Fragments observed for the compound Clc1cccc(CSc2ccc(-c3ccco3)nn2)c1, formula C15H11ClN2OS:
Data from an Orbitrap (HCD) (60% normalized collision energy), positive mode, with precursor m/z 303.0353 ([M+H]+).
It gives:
(89.0382,5)
(121.0103,10)
(122.0181,5)
(123.0133,7)
(125.0148,100)
(149.0164,5)
(151.0082,57)
(178.0193,60)
